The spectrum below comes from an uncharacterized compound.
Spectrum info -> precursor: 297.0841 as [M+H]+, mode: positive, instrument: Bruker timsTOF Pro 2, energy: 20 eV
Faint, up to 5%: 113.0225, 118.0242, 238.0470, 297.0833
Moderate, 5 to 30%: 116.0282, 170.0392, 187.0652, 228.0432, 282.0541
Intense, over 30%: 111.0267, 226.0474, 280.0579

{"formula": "C12H16N4OS2", "smiles": "Cc1nnc(SCCC(N)=O)n1CCc1cccs1", "name": "3-({5-methyl-4-[2-(thiophen-2-yl)ethyl]-4H-1,2,4-triazol-3-yl}sulfanyl)propanamide"}
